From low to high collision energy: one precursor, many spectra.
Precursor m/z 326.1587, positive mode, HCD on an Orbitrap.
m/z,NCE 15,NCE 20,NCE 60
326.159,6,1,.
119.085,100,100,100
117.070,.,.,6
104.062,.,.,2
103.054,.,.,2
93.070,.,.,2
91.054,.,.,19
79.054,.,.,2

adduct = [M+H]+
formula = C15H18F3N5
smiles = Cc1cccc(C)c1Cn1nnc(C2(C(F)(F)F)CCCN2)n1
